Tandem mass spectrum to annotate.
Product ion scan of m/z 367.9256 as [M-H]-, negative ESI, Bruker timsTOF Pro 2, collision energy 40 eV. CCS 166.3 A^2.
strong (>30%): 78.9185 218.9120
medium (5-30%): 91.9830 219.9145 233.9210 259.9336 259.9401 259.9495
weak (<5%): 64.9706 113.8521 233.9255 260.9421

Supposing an [M-H]- ion, M works out to 367.9256 + 1.0073 = 368.9329 Da.
The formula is C10H12BrNO5S2 (-3.1 ppm, RDBE 5).
Working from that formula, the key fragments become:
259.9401 C8H7BrNO2S-, loss of C2H4O3S
218.9120 C6H4BrO2S-, loss of C4H7NO3S
91.9830 CH2NO2S-, loss of C9H9BrO3S
78.9185 Br-, loss of C10H11NO5S2; bromide
64.9706 HO2S-, loss of C10H10BrNO3S
Portions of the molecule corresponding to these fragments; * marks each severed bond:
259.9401 *CCNS(=O)(=O)c1cc(*)cc(Br)c1
218.9120 *c1cc(Br)cc(S(*)(=O)=O)c1
91.9830 *CNS(*)(=O)=O
Our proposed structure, CS(=O)CCNS(=O)(=O)c1cc(Br)cc(C(=O)O)c1, matches the formula C10H12BrNO5S2.
